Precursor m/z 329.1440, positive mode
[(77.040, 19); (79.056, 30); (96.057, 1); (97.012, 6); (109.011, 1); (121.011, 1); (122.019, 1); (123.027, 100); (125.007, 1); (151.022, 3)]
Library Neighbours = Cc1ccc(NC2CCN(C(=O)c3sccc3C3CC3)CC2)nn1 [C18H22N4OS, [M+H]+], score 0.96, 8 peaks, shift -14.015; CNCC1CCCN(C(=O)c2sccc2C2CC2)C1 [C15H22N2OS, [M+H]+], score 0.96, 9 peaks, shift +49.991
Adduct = [M+H]+
Formula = C17H20N4OS
Fragments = 151.022 C8H7OS+; 123.027 C7H7S+; 97.012 C5H5S+
Smiles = O=C(c1sccc1C1CC1)N1CCC(Nc2cccnn2)CC1
Instrument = Bruker timsTOF Pro 2
Collision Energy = 60 eV
Ccs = 174.6
